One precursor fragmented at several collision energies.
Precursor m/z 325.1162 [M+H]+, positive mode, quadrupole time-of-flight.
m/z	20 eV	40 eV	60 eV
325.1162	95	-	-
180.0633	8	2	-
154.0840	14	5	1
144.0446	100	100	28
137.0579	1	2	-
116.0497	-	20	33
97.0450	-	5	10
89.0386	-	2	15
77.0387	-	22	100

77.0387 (C6H5+) becomes the base peak at high energy, while 144.0446 (C9H6NO+) holds that role at low energy.
Molecular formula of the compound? C16H15F3N2O2. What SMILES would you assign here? C(=O)(c1cc(-c2ccccc2)no1)N1CCCC(C(F)(F)F)C1.
